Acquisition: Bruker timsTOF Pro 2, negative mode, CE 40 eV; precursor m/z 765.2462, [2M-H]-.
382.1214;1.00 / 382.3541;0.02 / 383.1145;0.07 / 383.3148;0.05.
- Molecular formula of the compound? C20H18FN3O4
